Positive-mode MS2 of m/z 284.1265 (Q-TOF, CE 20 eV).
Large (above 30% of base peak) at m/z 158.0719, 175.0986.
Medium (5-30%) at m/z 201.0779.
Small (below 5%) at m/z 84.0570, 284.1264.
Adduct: [M+H]+
Formula: C13H13N7O
Smiles: O=C(NCc1nc(-c2ccccc2)n[nH]1)Nc1cn[nH]c1
